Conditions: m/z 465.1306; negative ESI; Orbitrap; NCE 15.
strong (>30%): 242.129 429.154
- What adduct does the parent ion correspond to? [M+Cl]-
- Formulas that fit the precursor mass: C22H21F3N4O2 (-1.1 ppm), C16H29ClF2N4O3S (-1.2 ppm), C19H30F4O2S2 (-2.6 ppm), C22H33Cl2O2P (+3.9 ppm); 96 CHNOPSFCl formulas within 5 ppm
- Write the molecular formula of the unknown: C22H21F3N4O2
- Give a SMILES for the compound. Cc1cccc(C2=NC3(CCN(C(=O)Nc4ccccc4C(F)(F)F)CC3)NC2=O)c1
